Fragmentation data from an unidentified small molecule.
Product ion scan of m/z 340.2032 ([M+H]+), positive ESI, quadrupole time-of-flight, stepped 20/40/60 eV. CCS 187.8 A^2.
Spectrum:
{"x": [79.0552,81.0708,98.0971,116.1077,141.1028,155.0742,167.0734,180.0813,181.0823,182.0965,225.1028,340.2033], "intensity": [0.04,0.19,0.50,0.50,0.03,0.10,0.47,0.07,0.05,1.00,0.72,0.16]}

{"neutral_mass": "339.1947", "precursor_ion": "C20H26N3O2+", "fragments": "225.1028 C14H13N2O+, 182.0965 C13H12N+, 167.0734 C12H9N+, 116.1077 C6H14NO+, 98.0971 C6H12N+", "formula": "C20H25N3O2", "rdbe": "10", "groups": "alcohol; urea; benzene ring; pyridine", "smiles": "CC(NC(=O)NC1CCCCC1O)c1ccc(-c2cccnc2)cc1", "name": "3-(2-hydroxycyclohexyl)-1-{1-[4-(pyridin-3-yl)phenyl]ethyl}urea"}
